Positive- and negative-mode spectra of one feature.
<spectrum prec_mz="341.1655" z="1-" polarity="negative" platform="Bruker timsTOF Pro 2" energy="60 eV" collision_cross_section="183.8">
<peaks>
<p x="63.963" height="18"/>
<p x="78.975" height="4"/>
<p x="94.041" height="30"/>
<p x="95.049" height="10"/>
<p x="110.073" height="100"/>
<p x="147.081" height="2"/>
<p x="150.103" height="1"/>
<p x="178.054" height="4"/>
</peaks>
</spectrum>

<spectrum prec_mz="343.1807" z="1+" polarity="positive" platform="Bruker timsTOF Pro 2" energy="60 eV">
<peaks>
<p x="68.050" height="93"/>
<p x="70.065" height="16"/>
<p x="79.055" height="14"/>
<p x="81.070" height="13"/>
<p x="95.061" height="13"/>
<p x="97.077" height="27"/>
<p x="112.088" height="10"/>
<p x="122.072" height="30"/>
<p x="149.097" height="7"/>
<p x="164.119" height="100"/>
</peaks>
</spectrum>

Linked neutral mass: 342.1728 from 341.1655 as [M-H]-; 342.1734 from 343.1807 as [M+H]+
Deduce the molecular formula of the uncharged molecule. C15H26N4O3S. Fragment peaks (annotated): from the [M-H]- precursor, 178.054 C6H12NO3S-, 110.073 C5H8N3-, 94.041 C4H4N3-, 78.975 HNO2S-, 63.963 O2S-. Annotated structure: CC(C)c1nc2n(n1)CCCC2NS(=O)(=O)CC1CCCCO1. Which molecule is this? 1-(oxan-2-yl)-N-[2-(propan-2-yl)-5H,6H,7H,8H-[1,2,4]triazolo[1,5-a]pyridin-8-yl]methanesulfonamide.
